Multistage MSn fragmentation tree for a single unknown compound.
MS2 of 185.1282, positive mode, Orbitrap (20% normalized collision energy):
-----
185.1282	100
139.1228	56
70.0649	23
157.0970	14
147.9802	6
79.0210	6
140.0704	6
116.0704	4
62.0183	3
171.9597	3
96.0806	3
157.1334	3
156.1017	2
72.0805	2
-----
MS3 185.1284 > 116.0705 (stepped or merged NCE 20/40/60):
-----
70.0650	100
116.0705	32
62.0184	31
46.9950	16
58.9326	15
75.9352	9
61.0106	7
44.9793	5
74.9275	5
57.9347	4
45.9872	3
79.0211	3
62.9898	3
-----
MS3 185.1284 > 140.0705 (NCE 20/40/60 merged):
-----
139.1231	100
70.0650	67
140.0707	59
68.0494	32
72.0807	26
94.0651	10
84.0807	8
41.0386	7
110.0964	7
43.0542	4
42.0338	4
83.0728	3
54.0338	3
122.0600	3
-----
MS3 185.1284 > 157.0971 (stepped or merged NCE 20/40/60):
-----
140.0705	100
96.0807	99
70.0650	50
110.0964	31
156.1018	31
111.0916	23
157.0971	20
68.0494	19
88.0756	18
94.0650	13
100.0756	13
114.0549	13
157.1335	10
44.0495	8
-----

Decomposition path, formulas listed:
C9H17N2O2+ -(C4H7N)-> C5H10NO2+
C9H17N2O2+ -(C2H7N)-> C7H10NO2+
C9H17N2O2+ -(C2H4)-> C7H13N2O2+
{"adduct": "[M+H]+", "formula": "C9H16N2O2", "smiles": "O=C(O)C1CCCN1C1CCNC1", "name": "1-(pyrrolidin-3-yl)pyrrolidine-2-carboxylic acid"}
